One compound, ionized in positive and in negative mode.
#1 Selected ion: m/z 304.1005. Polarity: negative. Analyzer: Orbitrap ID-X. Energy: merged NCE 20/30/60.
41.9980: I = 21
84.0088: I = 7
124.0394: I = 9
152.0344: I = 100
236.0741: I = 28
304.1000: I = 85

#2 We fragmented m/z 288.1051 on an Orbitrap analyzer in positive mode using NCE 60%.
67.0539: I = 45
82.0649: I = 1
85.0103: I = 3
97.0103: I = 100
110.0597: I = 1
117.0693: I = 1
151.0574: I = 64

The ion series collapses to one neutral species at 305.1078 from 304.1005 as [M-H]-, 305.1084 from 288.1051 as [M+H-H2O]+.
1. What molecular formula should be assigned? C16H19NO3S
2. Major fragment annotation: from the [M-H]- precursor, 236.0741 C12H14NO2S-; 152.0344 C7H6NO3-; 124.0394 C6H6NO2-; 84.0088 C3H2NO2-; 41.9980 CNO-
3. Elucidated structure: O=C(NCC(O)c1ccoc1)C1(c2cccs2)CCCC1
